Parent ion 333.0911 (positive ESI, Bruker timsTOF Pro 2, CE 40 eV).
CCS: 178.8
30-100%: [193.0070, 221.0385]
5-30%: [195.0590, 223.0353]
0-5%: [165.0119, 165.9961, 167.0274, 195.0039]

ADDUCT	[M+H]+
FORMULA	C16H16N2O4S
RDBE	10
GROUPS	carboxylic acid; amide; benzene ring; thiazole
SMILES	CCOc1ccc2nc(NC(=O)C3(C(=O)O)CC=CC3)sc2c1
NAME	1-[(6-ethoxy-1,3-benzothiazol-2-yl)carbamoyl]cyclopent-3-ene-1-carboxylic acid
